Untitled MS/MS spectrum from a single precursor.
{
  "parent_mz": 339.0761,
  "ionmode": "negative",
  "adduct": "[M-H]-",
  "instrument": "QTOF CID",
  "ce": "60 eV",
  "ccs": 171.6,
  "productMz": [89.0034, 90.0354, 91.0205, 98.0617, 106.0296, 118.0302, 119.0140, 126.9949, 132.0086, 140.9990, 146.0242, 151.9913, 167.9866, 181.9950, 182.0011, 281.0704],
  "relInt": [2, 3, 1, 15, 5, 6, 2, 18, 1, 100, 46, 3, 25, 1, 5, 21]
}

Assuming [M-H]-, subtracting the adduct gives 339.0761 + 1.0073 = 340.0834 Da for the neutral.
Taking C15H17ClN2O5 from the 97 candidates at 10 ppm (+2.3 ppm error, RDBE 8).
Going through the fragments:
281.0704 C13H14ClN2O3-, loss of C2H2O2
182.0011 C8H5ClNO2-, loss of C7H11NO3
167.9866 C7H3ClNO2-, loss of C8H13NO3
146.0242 C8H4NO2-, loss of C7H12ClNO3
126.9949 C6H4ClO-, loss of C9H12N2O4
118.0302 C7H4NO-, loss of C8H12ClNO4
106.0296 C6H4NO-, loss of C9H12ClNO4
98.0617 C5H8NO-, loss of C10H8ClNO4
Candidate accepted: O=C(O)COc1ccc(NC(=O)CN2CCCCC2=O)cc1Cl, C15H17ClN2O5.
